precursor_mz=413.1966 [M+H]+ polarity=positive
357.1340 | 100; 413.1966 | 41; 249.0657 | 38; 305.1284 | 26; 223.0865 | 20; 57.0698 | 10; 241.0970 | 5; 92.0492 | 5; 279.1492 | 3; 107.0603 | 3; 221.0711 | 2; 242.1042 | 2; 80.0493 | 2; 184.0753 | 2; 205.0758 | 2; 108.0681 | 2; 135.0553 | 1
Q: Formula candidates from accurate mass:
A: C20H25ClN8 (+0.6 ppm), C25H24N4O2 (-1.5 ppm), C18H29F4N2O2P (-2.3 ppm), C12H23F3N10O3 (-3.3 ppm), C23H23F3N4 (+4.5 ppm); 57 CHNOPSFCl formulas within 5 ppm
Q: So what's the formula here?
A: C25H24N4O2
Q: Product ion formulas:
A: 357.1340 C21H17N4O2+; 305.1284 C19H17N2O2+; 249.0657 C15H9N2O2+; 223.0865 C14H11N2O+; 57.0698 C4H9+
Q: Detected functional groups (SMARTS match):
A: amide, benzene ring, pyridine
Q: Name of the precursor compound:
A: 4-[4-(2-METHYLPROPYL)-3-OXO-3,4-DIHYDROQUINOXALIN-2-YL]-N-[(PYRIDIN-4-YL)METHYL]BENZAMIDE
Q: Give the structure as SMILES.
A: CC(C)Cn1c(=O)c(-c2ccc(C(=O)NCc3ccncc3)cc2)nc2ccccc21
Q: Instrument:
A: Orbitrap ID-X
Q: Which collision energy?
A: NCE 45
